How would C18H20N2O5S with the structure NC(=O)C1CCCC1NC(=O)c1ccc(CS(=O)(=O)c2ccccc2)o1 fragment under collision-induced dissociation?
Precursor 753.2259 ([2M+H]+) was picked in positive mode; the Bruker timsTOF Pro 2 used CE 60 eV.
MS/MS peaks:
Ion m/z | 95.0498 | 97.0282 | 124.0421 | 126.0548 | 147.0812 | 190.0862 | 218.0814 | 235.1096 | 360.0908
Intensity | 83 | 2 | 2 | 3 | 28 | 22 | 100 | 3 | 72
ion | C6H7O+ | C5H5O2+ | - | C6H8NO2+ | - | C11H12NO2+ | C12H12NO3+ | - | C18H18NO5S+
CCS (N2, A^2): 258.1
